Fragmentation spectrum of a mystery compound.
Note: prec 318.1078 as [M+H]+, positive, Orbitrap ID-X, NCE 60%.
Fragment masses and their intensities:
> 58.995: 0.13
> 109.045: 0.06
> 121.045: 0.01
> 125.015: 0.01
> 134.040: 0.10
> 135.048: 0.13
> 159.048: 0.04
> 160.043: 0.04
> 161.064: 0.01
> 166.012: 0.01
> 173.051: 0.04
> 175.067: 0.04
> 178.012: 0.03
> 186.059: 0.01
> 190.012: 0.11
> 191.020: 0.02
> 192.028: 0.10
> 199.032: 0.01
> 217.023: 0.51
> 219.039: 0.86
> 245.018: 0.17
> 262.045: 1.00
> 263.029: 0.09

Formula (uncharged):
C16H16FN3OS
Predicted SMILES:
C(=O)(NC(C)(C)C)c1csc2nc(-c3ccc(F)cc3)cn12
